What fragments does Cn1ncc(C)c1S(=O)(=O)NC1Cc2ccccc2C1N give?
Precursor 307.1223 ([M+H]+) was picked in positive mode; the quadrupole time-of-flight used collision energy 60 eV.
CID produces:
high: 103.055 [C8H7+] | mid: 83.060 [C4H7N2+] 95.060 [C5H7N2+] 115.034 [C4H7N2S+] 130.065 [C9H8N+] | low: 192.072
CCS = 215.6
